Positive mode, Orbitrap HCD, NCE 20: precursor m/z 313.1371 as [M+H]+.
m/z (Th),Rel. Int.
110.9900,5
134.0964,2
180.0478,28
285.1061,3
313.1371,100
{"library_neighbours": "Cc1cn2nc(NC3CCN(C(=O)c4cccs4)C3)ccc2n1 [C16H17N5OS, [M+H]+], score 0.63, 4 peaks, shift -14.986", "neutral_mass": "312.1296", "formula": "C18H20N2OS", "fragments": "180.0478 C9H10NOS+, 110.9900 C5H3OS+", "smiles": "O=C(c1ccsc1)N1CCC(N2CCc3ccccc3C2)C1"}
